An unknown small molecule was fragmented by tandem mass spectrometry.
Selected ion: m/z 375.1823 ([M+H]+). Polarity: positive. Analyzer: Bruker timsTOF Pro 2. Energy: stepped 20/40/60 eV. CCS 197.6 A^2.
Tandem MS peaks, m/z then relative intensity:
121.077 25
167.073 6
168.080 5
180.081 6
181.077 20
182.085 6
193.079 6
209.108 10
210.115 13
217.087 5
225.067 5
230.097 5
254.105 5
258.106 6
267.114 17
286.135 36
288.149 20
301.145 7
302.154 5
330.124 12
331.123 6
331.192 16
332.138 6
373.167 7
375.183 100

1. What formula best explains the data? C22H22N4O2
2. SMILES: C(=C1CN(CC)Cc2c1nc1ccccc1c2C(=O)O)c1cc2n(n1)CCC2
